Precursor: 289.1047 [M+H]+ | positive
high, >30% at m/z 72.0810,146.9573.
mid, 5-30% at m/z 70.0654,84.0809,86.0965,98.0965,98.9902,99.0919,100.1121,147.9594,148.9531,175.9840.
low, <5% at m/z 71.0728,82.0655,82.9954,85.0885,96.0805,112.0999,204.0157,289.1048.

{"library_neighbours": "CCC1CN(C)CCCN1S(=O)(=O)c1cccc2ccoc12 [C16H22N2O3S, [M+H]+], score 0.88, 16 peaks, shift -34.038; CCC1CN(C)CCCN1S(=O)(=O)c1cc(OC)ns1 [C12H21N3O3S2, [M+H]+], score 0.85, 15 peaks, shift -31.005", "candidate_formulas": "C12H20N2O2S2 (+2.8 ppm), C11H22ClFO3S (+4.2 ppm), C17H14F2O2 (+4.3 ppm), C10H9FN10 (-7.4 ppm), C8H18ClFN4O4 (-9.2 ppm); 42 CHNOPSFCl formulas within 10 ppm", "formula": "C12H20N2O2S2", "precursor_ion": "C12H21N2O2S2+", "smiles": "CCC1CN(C)CCCN1S(=O)(=O)c1cccs1", "name": "2-ethyl-4-methyl-1-(thiophene-2-sulfonyl)-1,4-diazepane", "instrument": "Bruker timsTOF Pro 2", "collision_energy": "40 eV", "ccs": "157.8"}
